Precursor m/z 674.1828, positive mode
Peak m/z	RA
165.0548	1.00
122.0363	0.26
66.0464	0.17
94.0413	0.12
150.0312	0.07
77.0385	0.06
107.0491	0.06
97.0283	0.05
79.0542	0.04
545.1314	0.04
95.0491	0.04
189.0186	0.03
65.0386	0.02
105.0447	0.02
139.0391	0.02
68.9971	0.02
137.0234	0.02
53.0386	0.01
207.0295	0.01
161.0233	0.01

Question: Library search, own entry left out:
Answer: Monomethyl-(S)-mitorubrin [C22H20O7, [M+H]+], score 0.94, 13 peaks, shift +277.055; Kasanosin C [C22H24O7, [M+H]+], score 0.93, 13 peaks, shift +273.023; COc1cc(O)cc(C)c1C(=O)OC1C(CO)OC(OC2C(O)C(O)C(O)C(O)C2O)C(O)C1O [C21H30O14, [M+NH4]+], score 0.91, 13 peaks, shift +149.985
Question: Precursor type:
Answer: [M+NH4]+
Question: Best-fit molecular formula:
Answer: C30H28N2O15
Question: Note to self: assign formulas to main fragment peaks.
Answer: 165.0548 C9H9O3+, 122.0363 C7H6O2+, 66.0464 C5H6+
Question: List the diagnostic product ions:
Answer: 77.0385 = phenyl
Question: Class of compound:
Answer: Pyrimidine nucleosides
Question: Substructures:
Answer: carboxylic acid, ester, phenol, methoxy, benzene ring, pyrimidine
Question: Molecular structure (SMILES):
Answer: C=C(Oc1cc(C(=O)OCC2OC(n3ccc(=O)[nH]c3=O)C(OC(C)=O)C2OC(=O)c2c(C)cc(O)cc2OC)ccc1O)C(=O)O
Question: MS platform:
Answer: Orbitrap ID-X, MSn scans merged into one pseudo-MS2
Question: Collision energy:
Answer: stepped or merged NCE 15/20/40/60
